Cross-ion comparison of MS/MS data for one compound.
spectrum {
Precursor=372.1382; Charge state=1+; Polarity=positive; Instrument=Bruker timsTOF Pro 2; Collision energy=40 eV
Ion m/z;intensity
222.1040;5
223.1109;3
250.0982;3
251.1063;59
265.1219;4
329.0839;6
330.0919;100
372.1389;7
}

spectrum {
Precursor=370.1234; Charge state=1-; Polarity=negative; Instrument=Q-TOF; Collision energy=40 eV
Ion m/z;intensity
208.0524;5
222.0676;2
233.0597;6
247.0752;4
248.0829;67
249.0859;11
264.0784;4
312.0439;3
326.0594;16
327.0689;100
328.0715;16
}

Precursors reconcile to 371.1309 from 372.1382 as [M+H]+, 371.1307 from 370.1234 as [M-H]-.
Question: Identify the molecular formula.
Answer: C19H21N3O3S
Question: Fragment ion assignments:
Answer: from the [M-H]- precursor, 327.0689 C16H13N3O3S-, 326.0594 C16H12N3O3S-, 312.0439 C15H10N3O3S-, 248.0829 C15H10N3O-
Question: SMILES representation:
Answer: Cc1cc(Nc2ncnc3ccc(S(C)(=O)=O)cc23)ccc1OC(C)C
